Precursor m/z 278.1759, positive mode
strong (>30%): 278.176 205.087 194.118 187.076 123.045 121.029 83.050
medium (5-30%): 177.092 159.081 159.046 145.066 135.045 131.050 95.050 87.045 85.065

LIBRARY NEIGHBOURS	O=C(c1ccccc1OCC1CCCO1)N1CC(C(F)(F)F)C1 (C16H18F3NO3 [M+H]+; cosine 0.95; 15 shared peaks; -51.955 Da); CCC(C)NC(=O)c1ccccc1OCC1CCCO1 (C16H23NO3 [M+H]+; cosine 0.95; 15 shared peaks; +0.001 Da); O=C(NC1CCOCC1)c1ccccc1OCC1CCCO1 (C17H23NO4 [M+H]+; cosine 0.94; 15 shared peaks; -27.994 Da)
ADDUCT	[M+H]+
NEUTRAL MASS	277.1678
CANDIDATE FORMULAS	C16H23NO3 (+3.0 ppm), C14H25F2NS (+3.8 ppm), C14H20FN5 (-6.0 ppm), C13H27NO3S (-9.2 ppm); 9 CHNOPSFCl formulas within 10 ppm
FORMULA	C16H23NO3
FRAGMENTS	205.087 C12H13O3+; 194.118 C11H16NO2+; 187.076 C12H11O2+; 123.045 C7H7O2+; 121.029 C7H5O2+; 87.045 C4H7O2+; 85.065 C5H9O+; 83.050 C5H7O+
SMILES	C1(COc2ccccc2C(=O)NCC(C)C)CCCO1
INSTRUMENT	Bruker timsTOF Pro 2
COLLISION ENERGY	stepped 20/40/60 eV
CCS	167.2
